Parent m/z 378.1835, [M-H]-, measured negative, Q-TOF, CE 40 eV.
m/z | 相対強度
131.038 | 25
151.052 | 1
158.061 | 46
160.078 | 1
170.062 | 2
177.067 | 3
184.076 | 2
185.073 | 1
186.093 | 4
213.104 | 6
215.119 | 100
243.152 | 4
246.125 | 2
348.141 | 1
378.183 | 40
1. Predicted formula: C22H25N3O3
2. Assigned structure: CCOc1nc(C)ccc1C(=O)N1CCC(C2C(=O)Nc3ccccc32)CC1
3. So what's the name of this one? 3-[1-(2-ethoxy-6-methylpyridine-3-carbonyl)piperidin-4-yl]-2,3-dihydro-1H-indol-2-one
